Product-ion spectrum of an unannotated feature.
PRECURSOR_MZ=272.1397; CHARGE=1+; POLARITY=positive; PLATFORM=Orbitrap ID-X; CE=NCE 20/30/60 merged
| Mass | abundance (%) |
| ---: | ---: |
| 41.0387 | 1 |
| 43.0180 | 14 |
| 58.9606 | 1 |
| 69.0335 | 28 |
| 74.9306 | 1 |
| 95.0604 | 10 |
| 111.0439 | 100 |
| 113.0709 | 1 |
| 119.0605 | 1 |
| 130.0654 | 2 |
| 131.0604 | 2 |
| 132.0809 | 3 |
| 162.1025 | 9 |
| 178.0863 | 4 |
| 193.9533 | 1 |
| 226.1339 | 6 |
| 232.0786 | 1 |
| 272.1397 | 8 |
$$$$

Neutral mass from [M+H]+: 272.1397 - 1.0073 = 271.1324 Da.
Accurate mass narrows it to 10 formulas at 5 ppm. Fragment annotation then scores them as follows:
C15H17N3O2 +1.3 ppm, 99%
C12H18FN3O3 -2.9 ppm, 93%
C13H22NO3P -4.8 ppm, 81%
Fragment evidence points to C15H17N3O2; deviation +1.3 ppm, 9 rings plus double bonds.
Product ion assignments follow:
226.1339 C14H16N3+, loss of CH2O2
162.1025 C9H12N3+, loss of C6H6O2
111.0439 C6H7O2+, loss of C9H11N3
69.0335 C4H5O+, loss of C11H13N3O
43.0180 C2H3O+, loss of C13H15N3O
Proposed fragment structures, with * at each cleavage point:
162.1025 *N(C)Cc1nc2ccccc2[nH]1
111.0439 *C(=O)C1=C(C)OCC1
69.0335 *C1=C(*)OCC1
Correct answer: CC1=C(C(=O)N(C)Cc2nc3ccccc3[nH]2)CCO1 with formula C15H17N3O2
